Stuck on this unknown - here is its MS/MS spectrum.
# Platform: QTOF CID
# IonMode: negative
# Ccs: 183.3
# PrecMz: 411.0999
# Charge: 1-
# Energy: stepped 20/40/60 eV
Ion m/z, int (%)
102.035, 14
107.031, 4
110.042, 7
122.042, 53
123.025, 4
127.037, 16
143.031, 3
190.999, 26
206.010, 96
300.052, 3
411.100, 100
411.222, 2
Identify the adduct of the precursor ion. [M-H]-. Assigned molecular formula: C19H19F3N2O3S. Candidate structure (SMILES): C1CN(S(=O)(=O)c2ccc(C(F)F)cc2)CCC1C(=O)Nc1ccc(F)cc1.
